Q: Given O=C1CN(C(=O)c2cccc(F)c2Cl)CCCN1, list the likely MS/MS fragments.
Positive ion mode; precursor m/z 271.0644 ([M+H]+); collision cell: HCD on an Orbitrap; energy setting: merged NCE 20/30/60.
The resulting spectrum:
156.985, 100 [C7H3ClFO+] / 156.996, 22 / 214.043, 13 [C10H10ClFNO+] / 271.065, 10 [C12H13ClFN2O2+] / 243.070, 8 [C11H13ClFN2O+] / 44.049, 7 [C2H6N+] / 147.000, 4 / 155.000, 3 / 111.024, 2
